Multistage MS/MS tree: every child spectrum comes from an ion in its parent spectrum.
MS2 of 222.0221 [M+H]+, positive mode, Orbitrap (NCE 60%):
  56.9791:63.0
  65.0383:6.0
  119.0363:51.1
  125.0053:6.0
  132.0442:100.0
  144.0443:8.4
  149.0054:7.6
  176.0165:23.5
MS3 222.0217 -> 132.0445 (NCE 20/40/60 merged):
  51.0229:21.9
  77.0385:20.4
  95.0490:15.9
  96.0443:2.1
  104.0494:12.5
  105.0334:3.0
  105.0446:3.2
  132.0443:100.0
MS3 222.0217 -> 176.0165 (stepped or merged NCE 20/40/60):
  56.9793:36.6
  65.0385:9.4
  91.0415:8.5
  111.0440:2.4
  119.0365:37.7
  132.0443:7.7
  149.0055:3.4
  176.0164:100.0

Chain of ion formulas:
C10H8NO3S+ -(CH2O2)-> C9H6NOS+
Which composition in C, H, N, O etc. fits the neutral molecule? C10H7NO3S. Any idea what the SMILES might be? O=C(O)c1csc(-c2ccc(O)cc2)n1.
